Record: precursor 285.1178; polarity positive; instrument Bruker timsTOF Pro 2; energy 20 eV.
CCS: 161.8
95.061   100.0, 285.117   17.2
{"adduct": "[M+H]+", "formula": "C15H16N4S", "fragments": "95.061 C5H7N2+", "smiles": "n1ccn(C)c1CSc1nc2ccccc2n1CC=C", "name": "2-{[(1-methyl-1H-imidazol-2-yl)methyl]sulfanyl}-1-(prop-2-en-1-yl)-1H-1,3-benzodiazole"}
